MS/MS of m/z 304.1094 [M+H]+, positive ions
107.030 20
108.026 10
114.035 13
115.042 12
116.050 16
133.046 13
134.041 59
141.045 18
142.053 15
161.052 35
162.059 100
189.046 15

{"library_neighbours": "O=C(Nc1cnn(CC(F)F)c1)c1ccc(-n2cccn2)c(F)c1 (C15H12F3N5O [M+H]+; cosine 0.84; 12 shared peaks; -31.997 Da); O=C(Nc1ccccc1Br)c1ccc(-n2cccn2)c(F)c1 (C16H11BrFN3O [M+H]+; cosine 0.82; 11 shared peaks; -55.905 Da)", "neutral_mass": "303.1019", "formula": "C15H14FN3O3", "groups": "carboxylic acid; amide; benzene ring; pyrazole; aryl fluoride", "smiles": "O=C(NC1(C(=O)O)CCC1)c1ccc(-n2cccn2)c(F)c1", "instrument": "Bruker timsTOF Pro 2", "collision_energy": "60 eV", "ccs": "175.9"}
